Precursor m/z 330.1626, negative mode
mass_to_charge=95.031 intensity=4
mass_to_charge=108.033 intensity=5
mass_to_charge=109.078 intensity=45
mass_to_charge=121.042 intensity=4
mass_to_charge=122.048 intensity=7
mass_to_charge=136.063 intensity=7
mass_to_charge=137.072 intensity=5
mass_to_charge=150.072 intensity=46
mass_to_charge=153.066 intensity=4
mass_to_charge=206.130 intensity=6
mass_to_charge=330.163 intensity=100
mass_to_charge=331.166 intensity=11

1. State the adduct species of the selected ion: [M-H]-
2. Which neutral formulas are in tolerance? C18H22FN3O2 (+0.8 ppm), C20H26ClNO (-1.3 ppm), C15H26ClF4N (+2.7 ppm), C10H26FN5O4S (+2.8 ppm), C11H19F2N9O (+5.5 ppm); 34 CHNOPSFCl formulas within 10 ppm
3. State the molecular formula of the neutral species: C18H22FN3O2
4. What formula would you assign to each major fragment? 206.130 C11H16N3O-, 150.072 C9H9FN-, 136.063 C7H8N2O-, 122.048 C6H6N2O-, 109.078 C6H9N2-
5. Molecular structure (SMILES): CC1CN(C(=O)c2cn[nH]c2C(C)C)CC(c2ccc(F)cc2)O1
6. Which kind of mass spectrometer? Bruker timsTOF Pro 2
7. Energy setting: 40 eV
8. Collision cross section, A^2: 185.6
